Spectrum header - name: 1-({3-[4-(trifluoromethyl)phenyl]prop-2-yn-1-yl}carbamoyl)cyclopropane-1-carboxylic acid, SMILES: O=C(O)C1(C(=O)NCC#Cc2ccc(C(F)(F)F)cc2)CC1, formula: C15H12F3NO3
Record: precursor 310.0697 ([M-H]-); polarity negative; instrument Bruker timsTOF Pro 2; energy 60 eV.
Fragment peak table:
250.050(0.06),230.042(0.08),209.028(0.03),185.022(1.00)
165.016(0.54),163.037(0.07),159.042(0.40),157.027(0.12)
145.010(0.73),137.021(0.54),117.019(0.03),117.014(0.22)
111.024(0.04),97.008(0.14),80.051(0.04),65.999(0.69)
Ion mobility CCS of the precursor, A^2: 172.6
